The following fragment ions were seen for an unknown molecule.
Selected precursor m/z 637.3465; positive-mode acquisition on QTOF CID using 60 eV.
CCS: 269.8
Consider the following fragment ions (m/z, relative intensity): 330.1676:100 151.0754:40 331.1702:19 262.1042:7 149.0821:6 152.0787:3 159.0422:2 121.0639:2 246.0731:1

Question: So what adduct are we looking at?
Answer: [2M+Na]+
Question: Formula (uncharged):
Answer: C17H25NO4
Question: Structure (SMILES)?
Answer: COCC(=O)N(Cc1ccc(OC)cc1OC)C(C)C1CC1
Question: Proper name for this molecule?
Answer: N-(1-cyclopropylethyl)-N-[(2,4-dimethoxyphenyl)methyl]-2-methoxyacetamide
